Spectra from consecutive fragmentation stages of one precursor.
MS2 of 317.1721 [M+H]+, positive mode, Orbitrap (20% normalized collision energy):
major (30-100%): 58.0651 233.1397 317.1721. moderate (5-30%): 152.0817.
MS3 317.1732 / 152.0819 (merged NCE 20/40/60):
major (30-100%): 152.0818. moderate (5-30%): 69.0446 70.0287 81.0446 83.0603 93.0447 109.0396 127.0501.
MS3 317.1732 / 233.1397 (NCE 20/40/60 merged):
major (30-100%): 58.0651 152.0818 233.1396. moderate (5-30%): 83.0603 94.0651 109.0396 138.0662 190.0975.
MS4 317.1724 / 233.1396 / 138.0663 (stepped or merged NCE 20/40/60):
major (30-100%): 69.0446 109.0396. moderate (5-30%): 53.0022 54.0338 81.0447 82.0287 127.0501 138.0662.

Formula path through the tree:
C15H21N6O2+, minus C8H11N3O gives C7H10N3O+
C15H21N6O2+, minus C3H4N2O gives C12H17N4O+, minus C6H9N gives C6H8N3O+
Question: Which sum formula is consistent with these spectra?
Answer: C15H20N6O2
Question: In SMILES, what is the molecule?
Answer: COc1ccnc(N2CC3CN(Cc4nc(C)no4)CC3C2)n1
